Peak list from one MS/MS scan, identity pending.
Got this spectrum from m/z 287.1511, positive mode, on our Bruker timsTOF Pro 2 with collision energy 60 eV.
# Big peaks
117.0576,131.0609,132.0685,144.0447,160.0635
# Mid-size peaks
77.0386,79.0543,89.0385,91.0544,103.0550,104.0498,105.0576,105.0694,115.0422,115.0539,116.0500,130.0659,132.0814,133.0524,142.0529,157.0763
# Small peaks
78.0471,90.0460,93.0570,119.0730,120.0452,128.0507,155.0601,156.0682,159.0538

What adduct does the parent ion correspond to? [M+H]+. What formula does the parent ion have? C15H19N4O2+. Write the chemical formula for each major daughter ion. 160.0635 C9H8N2O+, 144.0447 C9H6NO+, 132.0685 C8H8N2+, 131.0609 C8H7N2+, 117.0576 C8H7N+. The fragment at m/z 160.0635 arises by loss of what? C6H11N2O. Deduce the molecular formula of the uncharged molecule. C15H18N4O2. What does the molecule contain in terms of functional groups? lactam, aniline nitrogen, benzene ring. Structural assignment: CC(C)c1noc(CNc2cccc3c2CCNC3=O)n1. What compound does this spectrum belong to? 5-({[3-(propan-2-yl)-1,2,4-oxadiazol-5-yl]methyl}amino)-1,2,3,4-tetrahydroisoquinolin-1-one.
